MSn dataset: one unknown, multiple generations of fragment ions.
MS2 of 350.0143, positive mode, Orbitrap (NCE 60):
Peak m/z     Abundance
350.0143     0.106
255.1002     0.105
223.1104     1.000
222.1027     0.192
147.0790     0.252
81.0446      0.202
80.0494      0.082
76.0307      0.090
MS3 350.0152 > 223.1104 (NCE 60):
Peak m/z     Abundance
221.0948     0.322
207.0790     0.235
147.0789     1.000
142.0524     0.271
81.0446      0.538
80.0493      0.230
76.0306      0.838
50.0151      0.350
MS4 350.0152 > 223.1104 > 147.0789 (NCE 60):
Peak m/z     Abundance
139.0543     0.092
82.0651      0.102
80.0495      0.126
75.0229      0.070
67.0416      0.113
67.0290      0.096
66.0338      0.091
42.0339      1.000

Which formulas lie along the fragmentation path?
C14H13IN3+ -(I)-> C14H13N3+ -(C6H4)-> C8H9N3+
- which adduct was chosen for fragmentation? [M+H]+
- Molecular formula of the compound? C14H12IN3
- Molecular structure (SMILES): Cc1cc(C)n2nc(-c3ccc(I)cc3)cc2n1
